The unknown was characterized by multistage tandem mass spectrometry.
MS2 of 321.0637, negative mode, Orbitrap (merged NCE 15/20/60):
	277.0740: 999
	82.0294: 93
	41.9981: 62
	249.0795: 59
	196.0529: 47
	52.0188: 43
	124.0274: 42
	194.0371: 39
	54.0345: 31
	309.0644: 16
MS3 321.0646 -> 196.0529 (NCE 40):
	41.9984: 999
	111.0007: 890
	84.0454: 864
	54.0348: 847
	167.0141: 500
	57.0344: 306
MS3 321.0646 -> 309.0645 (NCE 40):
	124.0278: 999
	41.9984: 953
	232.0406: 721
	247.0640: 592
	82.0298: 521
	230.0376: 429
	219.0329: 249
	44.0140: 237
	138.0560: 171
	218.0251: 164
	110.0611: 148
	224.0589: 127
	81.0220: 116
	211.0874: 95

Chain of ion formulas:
C15H14ClN2O4- -(C5H3NO3)-> C10H11ClNO-
C15H14ClN2O4- -(C)-> C14H14ClN2O4-
What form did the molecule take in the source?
[M-H]-
Suggest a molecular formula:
C15H15ClN2O4
Connectivity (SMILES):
CCC(NC(=O)c1ncoc1C)(C(=O)O)c1ccc(Cl)cc1
